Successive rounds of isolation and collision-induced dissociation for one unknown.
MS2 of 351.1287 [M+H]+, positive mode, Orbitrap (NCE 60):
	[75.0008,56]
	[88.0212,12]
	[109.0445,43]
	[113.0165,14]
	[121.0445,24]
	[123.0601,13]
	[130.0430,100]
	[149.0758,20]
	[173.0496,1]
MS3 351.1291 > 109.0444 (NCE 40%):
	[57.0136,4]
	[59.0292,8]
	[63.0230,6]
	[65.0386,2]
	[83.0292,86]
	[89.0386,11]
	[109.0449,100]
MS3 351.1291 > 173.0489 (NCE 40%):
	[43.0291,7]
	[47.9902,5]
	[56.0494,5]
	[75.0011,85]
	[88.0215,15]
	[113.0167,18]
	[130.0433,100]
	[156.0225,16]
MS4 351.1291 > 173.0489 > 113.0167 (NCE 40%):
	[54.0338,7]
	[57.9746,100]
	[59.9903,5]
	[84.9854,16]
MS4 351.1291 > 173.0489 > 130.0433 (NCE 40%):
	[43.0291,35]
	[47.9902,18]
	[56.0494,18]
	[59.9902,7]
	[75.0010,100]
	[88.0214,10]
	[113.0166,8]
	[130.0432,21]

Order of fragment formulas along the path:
C16H20FN4O2S+ -(C9H14N4O2S)-> C7H6F+
C16H20FN4O2S+ -(C11H11FO)-> C5H9N4OS+ -(CH4N2O)-> C4H5N2S+
C16H20FN4O2S+ -(C11H11FO)-> C5H9N4OS+ -(CHNO)-> C4H8N3S+
FORMULA: C16H19FN4O2S
SMILES: c1(C2(NC(=O)Nc3nnc(CC)s3)CCOCC2)ccc(F)cc1
